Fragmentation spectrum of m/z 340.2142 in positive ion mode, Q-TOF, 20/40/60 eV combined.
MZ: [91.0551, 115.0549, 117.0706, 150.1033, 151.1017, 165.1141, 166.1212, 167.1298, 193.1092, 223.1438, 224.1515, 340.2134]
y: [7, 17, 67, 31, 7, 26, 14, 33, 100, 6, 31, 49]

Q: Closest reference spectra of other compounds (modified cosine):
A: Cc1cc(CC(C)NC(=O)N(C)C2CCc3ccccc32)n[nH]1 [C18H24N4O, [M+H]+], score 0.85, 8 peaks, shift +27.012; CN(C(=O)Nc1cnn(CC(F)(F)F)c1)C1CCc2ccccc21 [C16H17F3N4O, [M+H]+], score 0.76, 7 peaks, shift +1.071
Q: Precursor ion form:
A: [M+H]+
Q: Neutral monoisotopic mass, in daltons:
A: 339.2059
Q: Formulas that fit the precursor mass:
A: C19H25N5O (+3.0 ppm), C16H35ClNO2P (-7.3 ppm), C17H35Cl2NO (-7.8 ppm), C13H30ClN5O3 (+9.5 ppm); 21 CHNOPSFCl formulas within 10 ppm
Q: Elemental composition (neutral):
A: C19H25N5O
Q: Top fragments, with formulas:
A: 224.1515 C10H18N5O+, 193.1092 C9H13N4O+, 167.1298 C8H15N4+, 150.1033 C8H12N3+, 117.0706 C9H9+
Q: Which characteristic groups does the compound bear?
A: urea; benzene ring; pyrimidine
Q: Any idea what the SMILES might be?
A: N(Cc1cc(C)nc(N(C)C)n1)C(=O)N(C)C1CCc2ccccc21
Q: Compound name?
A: 3-(2,3-dihydro-1H-inden-1-yl)-1-{[2-(dimethylamino)-6-methylpyrimidin-4-yl]methyl}-3-methylurea
